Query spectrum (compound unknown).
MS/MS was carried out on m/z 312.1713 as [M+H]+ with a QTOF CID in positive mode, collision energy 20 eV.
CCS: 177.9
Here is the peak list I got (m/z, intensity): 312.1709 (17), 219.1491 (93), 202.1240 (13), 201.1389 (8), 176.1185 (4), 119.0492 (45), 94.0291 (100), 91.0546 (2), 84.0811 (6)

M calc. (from [M+H]+): 312.1713 - 1.0073 = 311.1640 Da
Of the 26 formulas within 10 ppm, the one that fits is C18H21N3O2 (+2.1 ppm, RDBE 10).
Major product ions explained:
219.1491 C13H19N2O+, loss of C5H3NO
202.1240 C13H16NO+, loss of C5H6N2O
201.1389 C13H17N2+, loss of C5H5NO2
176.1185 C10H14N3+, loss of C8H8O2
119.0492 C8H7O+, loss of C10H15N3O
94.0291 C5H4NO+, loss of C13H18N2O
84.0811 C5H10N+, loss of C13H12N2O2; tetrahydropyridinium (piperidine type)
Output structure Cc1ccc(C(=O)N2CCC(NC(=O)c3cc[nH]c3)CC2)cc1, formula C18H21N3O2.
